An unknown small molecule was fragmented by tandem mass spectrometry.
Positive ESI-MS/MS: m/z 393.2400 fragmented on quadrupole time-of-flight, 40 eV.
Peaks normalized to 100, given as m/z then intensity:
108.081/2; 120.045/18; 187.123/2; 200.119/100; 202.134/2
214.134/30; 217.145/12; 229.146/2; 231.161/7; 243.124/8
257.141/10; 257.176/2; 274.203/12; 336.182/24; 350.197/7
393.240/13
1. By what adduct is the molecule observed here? [M+H]+
2. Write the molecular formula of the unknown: C22H28N6O
3. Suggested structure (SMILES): CN1CC(c2ccnc(N3CCCC3)n2)C2(C1)CN(C(=O)Cc1ccncc1)C2
4. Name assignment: 1-{6-methyl-8-[2-(pyrrolidin-1-yl)pyrimidin-4-yl]-2,6-diazaspiro[3.4]octan-2-yl}-2-(pyridin-4-yl)ethan-1-one
